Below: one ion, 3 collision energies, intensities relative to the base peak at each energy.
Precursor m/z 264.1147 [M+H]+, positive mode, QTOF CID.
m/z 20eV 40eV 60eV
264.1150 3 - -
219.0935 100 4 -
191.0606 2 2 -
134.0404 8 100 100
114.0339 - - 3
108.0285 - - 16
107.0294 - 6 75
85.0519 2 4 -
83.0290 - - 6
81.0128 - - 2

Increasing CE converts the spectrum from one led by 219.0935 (C12H12FN2O+) to one led by 134.0404 (C8H5FN+).
Identify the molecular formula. C13H14FN3O2. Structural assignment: C(N)(=O)C1COCCN1Cc1ccc(F)cc1C#N.
